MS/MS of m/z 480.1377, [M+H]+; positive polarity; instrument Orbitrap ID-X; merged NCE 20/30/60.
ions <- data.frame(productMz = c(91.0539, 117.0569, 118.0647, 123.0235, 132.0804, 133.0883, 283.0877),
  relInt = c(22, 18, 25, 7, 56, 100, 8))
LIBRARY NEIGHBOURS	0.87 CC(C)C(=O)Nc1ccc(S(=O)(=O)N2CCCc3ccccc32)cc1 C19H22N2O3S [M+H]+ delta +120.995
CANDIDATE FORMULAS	C19H24ClF6NO4 (+1.3 ppm), C22H27Cl2N5OS (-1.9 ppm), C25H22FN3O4S (-2.3 ppm), C15H26ClF4N7S2 (-2.4 ppm), C13H25ClF6N5O3P (+3.4 ppm); 172 CHNOPSFCl formulas within 5 ppm
FORMULA	C25H22FN3O4S
PRECURSOR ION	C25H23FN3O4S+
SMILES	CC1Cc2ccccc2N1S(=O)(=O)c1ccc(F)c(C(=O)Nc2ccc3c(c2)CCC(=O)N3)c1
